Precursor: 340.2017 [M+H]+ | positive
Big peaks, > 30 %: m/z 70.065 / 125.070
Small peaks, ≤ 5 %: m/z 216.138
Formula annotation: C20H25N3O2. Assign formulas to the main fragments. 216.138 C14H18NO+, 125.070 C6H9N2O+, 70.065 C4H8N+. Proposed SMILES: Cc1cc(OC2CCN(C(=O)CCc3cccc(C)c3)C2)nc(C)n1. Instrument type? Orbitrap ID-X. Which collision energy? 30% (normalized).
